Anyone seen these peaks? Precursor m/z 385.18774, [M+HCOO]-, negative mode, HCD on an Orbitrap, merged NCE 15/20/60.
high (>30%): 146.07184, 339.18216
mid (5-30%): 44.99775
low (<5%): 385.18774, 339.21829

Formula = C19H24N4O2
Fragments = 339.18216 C19H23N4O2-; 146.07184 C8H8N3-
Neutral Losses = CH2O2 (formic acid from the adduct) to 339.18216
Smiles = Cc1cc(NC(=O)NC2C3CCOC3C23CCCC3)cn2ccnc12
